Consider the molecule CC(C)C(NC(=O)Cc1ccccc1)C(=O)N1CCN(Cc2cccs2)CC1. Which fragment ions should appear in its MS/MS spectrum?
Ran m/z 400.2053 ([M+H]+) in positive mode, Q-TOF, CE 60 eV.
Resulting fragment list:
	97.012/999 C5H5S+
	91.055/124 C7H7+
	72.082/76 C4H10N+
